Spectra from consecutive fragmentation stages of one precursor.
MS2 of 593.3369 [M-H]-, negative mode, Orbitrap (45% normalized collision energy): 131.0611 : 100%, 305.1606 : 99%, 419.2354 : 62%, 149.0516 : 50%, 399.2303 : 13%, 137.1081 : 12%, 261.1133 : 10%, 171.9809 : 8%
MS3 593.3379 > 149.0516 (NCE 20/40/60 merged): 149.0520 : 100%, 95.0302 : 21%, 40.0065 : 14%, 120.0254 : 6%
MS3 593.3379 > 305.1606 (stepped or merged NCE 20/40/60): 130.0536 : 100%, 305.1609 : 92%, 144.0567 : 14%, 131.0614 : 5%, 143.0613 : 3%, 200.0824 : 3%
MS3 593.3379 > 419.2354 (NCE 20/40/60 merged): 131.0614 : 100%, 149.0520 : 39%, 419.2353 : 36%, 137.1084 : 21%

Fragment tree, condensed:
C31H42FN8O3- -(C7H14N2O3)-> C24H28FN6-
Q: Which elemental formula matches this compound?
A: C31H43FN8O3
Q: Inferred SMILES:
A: NCCOCCOCCNC(=O)Cc1ccc(Nc2nc(NCc3ccc(F)cc3)nc(NCC3CCCCC3)n2)cc1
Q: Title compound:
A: AP-III-a4
